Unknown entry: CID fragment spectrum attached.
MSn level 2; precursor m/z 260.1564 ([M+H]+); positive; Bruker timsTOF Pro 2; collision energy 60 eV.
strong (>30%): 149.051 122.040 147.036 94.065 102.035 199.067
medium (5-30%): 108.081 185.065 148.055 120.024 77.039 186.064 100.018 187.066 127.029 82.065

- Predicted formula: C15H18FN3
- Structure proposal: c1(C#N)c(F)cccc1N1CC2CCN(C)CC2C1
